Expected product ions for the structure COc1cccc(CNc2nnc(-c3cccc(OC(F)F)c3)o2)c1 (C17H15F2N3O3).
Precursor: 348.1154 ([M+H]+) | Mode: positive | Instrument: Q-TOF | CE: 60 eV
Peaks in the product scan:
S, above 30% of base peak: [91.0549 / 121.0656]
M, 5-30%: [65.0389 / 77.0389 / 78.0466 / 106.0418]
W, below 5%: [95.0296]
CCS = 183.7
